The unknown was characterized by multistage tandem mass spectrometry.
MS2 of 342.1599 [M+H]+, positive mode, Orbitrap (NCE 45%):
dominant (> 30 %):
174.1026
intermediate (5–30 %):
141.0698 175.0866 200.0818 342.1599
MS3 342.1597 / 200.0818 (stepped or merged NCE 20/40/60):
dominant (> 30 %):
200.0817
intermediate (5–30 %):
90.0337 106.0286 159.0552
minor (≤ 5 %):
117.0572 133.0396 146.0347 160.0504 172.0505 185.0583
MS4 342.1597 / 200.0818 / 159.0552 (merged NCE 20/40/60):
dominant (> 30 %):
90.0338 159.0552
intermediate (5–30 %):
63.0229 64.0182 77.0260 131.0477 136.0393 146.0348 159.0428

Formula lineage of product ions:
C22H20N3O+, minus C11H10 gives C11H10N3O+, minus C2H3N gives C9H7N2O+
Question: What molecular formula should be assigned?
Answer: C22H19N3O
Question: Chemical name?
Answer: N-(2,3-dimethyl-6-quinoxalinyl)-2-(1-naphthyl)acetamide
Question: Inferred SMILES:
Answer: Cc1nc2ccc(NC(=O)Cc3cccc4ccccc34)cc2nc1C
